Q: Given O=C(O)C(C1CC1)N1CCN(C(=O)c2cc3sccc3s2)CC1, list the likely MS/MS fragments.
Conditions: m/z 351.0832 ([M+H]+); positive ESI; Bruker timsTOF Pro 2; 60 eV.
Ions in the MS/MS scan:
peak_mz  rel. int.
166.9626  1000
138.9677  892
94.9955  178
